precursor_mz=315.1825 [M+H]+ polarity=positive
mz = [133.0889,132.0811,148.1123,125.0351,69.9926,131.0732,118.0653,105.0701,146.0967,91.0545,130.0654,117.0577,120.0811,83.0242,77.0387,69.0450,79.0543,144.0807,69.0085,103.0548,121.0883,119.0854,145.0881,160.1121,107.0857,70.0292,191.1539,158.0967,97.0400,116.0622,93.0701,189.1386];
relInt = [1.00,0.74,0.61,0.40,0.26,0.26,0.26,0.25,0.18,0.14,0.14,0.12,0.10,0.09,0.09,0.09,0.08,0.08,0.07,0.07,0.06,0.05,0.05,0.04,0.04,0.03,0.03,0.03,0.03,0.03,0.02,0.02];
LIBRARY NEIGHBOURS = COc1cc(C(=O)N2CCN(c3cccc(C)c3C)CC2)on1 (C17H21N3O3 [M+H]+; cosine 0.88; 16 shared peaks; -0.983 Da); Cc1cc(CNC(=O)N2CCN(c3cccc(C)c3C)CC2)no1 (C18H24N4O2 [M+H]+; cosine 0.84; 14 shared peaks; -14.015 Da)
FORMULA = C17H22N4O2
RDBE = 9
SMILES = Cc1cc(NC(=O)N2CCN(c3cccc(C)c3C)CC2)no1
INSTRUMENT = Bruker timsTOF Pro 2
COLLISION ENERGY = 60 eV
CCS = 172.2
